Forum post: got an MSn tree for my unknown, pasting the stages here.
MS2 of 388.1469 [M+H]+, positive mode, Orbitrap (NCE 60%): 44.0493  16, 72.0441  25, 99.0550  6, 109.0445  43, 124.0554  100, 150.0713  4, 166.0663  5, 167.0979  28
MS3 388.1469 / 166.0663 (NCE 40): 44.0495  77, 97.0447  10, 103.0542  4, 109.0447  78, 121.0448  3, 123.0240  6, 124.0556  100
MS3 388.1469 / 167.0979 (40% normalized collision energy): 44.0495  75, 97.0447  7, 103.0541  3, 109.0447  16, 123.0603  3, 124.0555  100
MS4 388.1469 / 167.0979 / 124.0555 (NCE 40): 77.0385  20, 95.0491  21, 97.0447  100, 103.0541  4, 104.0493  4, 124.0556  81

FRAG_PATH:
C20H20F2N3O3+, minus C11H11FN2O2 gives C9H9FNO+
C20H20F2N3O3+, minus C11H8FNO3 gives C9H12FN2+, minus C2H5N gives C7H7FN+
Formula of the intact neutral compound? C20H19F2N3O3. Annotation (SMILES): O=C(Cc1cccc(F)c1)NCC(=O)N1CCNC(=O)C1c1ccccc1F.
